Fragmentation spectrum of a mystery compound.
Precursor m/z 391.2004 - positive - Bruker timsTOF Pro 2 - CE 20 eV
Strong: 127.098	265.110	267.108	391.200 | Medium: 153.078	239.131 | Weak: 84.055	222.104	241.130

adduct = [M+H]+
formula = C19H27ClN6O
smiles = N(CC1CCN(Cc2ccccc2Cl)CC1)C(=O)NC(C)c1nncn1C
name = 1-({1-[(2-chlorophenyl)methyl]piperidin-4-yl}methyl)-3-[1-(4-methyl-4H-1,2,4-triazol-3-yl)ethyl]urea
